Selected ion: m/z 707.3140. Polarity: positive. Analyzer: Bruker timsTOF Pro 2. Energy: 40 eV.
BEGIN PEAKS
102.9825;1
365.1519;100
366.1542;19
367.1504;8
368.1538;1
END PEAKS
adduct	[2M+Na]+
formula	C16H26N2O4S
smiles	CC1(C)CCC(c2nc(C3(S(C)(=O)=O)CCOCC3)no2)CC1
